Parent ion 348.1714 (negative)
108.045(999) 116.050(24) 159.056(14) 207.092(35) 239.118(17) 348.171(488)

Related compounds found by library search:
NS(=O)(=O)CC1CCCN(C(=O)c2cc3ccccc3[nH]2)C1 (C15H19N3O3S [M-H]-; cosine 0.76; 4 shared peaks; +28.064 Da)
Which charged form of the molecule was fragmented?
[M-H]-
Candidate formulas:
C21H23N3O2 (-1.0 ppm), C16H24ClN7 (+1.4 ppm), C10H25F2N5O6 (+4.0 ppm); 19 CHNOPSFCl formulas within 5 ppm
Formula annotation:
C21H23N3O2
Precursor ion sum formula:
C21H22N3O2-
Which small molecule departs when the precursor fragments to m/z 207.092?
C7H11NO2
Proposed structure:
Cc1cc(OCC2CCN(C(=O)c3cc4ccccc4[nH]3)CC2)ccn1
Instrument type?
Orbitrap ID-X
Which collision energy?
stepped or merged NCE 20/45/60
